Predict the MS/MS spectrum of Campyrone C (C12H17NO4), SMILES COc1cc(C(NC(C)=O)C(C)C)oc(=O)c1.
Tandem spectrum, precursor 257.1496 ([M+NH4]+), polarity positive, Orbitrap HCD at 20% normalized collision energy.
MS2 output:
peaks = [(125.0235, 5, "C6H5O3+"), (156.0657, 2, "C7H10NO3+"), (181.0863, 7, "C10H13O3+"), (198.0768, 9, "C9H12NO4+"), (198.1127, 100, "C10H16NO3+"), (240.1234, 22, "C12H18NO4+")]
